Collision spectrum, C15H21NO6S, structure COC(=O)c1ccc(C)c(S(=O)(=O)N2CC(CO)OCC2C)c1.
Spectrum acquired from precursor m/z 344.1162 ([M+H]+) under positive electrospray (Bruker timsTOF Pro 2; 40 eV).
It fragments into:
Tall, >30%: m/z 149.0601 [C9H9O2+] 121.0652 [C8H9O+] 117.0338 [C8H5O+] 84.0807 [C5H10N+]
Medium, 5-30%: m/z 183.0114 [C8H7O3S+] 177.0660 135.0438 [C8H7O2+] 130.0868 [C6H12NO2+] 119.0494 [C8H7O+] 116.0710 [C5H10NO2+] 112.0756 [C6H10NO+] 101.0836 [C5H11NO+] 100.0758 [C5H10NO+] 91.0543 [C7H7+] 86.0596 [C4H8NO+] 70.0650 [C4H8N+]
